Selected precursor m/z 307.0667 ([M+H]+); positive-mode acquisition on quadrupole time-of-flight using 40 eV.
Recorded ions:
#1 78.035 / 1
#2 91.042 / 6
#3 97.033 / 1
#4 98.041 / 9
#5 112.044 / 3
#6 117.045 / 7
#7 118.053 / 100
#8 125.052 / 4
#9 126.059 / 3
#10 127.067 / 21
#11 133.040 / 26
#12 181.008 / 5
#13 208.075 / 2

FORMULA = C13H11FN4O2S
SMILES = c12ncccc1c(S(=O)(=O)N(C)c1ncccc1F)c[nH]2
NAME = N-(3-fluoropyridin-2-yl)-N-methyl-1H-pyrrolo[2,3-b]pyridine-3-sulfonamide
